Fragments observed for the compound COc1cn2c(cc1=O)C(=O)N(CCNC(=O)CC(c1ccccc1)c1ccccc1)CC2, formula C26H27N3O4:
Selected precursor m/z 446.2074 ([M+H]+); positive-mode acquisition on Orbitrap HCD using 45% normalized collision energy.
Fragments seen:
142.050 3
167.085 18 C13H11+
170.045 2
195.076 100 C9H11N2O3+
221.092 10 C11H13N2O3+
238.119 90 C11H16N3O3+
446.206 14 C26H28N3O4+
